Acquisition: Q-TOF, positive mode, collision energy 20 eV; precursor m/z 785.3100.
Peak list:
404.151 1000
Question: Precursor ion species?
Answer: [2M+Na]+
Question: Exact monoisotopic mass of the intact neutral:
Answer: 381.1601
Question: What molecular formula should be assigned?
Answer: C20H20FN5O2
